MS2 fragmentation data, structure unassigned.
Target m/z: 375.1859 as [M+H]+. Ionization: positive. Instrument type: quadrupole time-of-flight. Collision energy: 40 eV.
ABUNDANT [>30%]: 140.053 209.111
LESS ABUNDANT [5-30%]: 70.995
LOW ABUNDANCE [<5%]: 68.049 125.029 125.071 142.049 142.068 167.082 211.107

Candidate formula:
C19H26N4O2S
Present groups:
amide; tertiary amine; pyridine; pyrrolidine; thiazole
Propose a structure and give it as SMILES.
c1cc(OC2CCN(Cc3csc(CCC)n3)C2)cc(CNC(C)=O)n1
